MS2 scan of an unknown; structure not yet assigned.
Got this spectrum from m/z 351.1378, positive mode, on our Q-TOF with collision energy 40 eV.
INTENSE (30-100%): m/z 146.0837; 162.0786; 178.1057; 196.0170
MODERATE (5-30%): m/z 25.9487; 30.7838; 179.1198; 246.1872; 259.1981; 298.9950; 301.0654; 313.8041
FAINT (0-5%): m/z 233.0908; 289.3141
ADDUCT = [M+H]+
NEUTRAL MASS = 350.1300
FRAGMENTS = 162.0786 C9H10N2O+, 146.0837 C9H10N2+
FORMULA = C17H22N2O4S
SMILES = C1CCC(Cc2nc(Cc3cc(C)ccc3OC)no2)CS1(=O)=O
